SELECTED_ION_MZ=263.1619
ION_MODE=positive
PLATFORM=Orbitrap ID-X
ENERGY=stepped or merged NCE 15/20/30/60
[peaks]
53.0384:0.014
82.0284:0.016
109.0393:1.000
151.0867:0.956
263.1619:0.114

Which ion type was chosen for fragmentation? [M+H]+
Which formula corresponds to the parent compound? C12H18N6O
Molecular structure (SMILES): Cc1c(C(=O)N(C)Cc2ncn[nH]2)cnn1C(C)C
